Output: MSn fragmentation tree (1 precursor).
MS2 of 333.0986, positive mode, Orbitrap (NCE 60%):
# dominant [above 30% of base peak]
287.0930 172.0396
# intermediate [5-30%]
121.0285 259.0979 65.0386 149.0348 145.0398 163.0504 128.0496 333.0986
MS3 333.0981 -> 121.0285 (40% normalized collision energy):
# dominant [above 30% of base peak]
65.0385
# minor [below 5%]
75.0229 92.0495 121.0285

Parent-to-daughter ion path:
C18H13N4O3+ -(C11H8N4O)-> C7H5O2+
{"adduct": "[M+H-H2O]+", "formula": "C18H14N4O4", "smiles": "N(c1nccc(Nc2cccc(C(=O)O)c2)n1)c1ccccc1C(=O)O"}
